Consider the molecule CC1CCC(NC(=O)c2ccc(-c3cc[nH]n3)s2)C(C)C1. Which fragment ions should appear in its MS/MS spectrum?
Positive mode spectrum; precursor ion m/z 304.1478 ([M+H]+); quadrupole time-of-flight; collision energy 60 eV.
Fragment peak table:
intense	80.050 [C5H6N+],97.011,105.045,121.011,122.007 [C6H4NS+],124.022 [C6H6NS+],149.017 [C7H5N2S+],151.033 [C7H7N2S+],177.012 [C8H5N2OS+]
moderate	69.070 [C5H9+],77.039,107.060,110.006 [C5H4NS+],118.053
